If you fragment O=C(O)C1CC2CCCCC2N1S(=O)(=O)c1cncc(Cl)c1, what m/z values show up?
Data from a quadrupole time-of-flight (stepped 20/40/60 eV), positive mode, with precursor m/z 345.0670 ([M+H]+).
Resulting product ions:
1) [78.035, 21] C5H4N+
2) [79.055, 31] C6H7+
3) [81.071, 30] C6H9+
4) [95.086, 180] C7H11+
5) [105.071, 37] C8H9+
6) [113.003, 195]
7) [114.011, 78] C5H5ClN+
8) [122.097, 298] C8H12N+
9) [130.006, 35]
10) [168.102, 1000] C9H14NO2+
11) [177.973, 49] C5H5ClNO2S+
12) [192.984, 30]
13) [248.974, 22] C7H6ClN2O4S+
14) [345.067, 660] C14H18ClN2O4S+
Ion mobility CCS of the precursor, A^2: 175.1
